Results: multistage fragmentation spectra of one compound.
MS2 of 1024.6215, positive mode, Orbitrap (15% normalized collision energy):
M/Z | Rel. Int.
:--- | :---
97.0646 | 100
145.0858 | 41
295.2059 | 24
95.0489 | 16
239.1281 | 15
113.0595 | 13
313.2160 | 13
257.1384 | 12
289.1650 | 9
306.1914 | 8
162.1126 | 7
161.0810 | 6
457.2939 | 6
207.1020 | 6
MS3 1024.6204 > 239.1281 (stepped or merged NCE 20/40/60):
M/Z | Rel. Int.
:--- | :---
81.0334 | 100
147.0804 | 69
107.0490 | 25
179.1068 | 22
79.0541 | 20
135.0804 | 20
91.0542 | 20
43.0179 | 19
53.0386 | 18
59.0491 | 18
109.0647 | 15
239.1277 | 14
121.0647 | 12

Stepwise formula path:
C54H90NO17+ -(C41H71NO13)-> C13H19O4+
Q: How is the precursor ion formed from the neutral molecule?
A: [M+NH4]+
Q: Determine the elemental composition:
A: C54H86O17
Q: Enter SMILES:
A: CC=C(C)C(=O)OC1CC2C(CC=C3CC(OC4CC(OC)C(OC5CC(OC)C(OC6CC(OC)C(OC7CC(OC)C(O)C(C)O7)C(C)O6)C(C)O5)C(C)O4)CCC32C)C2(O)CCC(C(C)=O)C12C
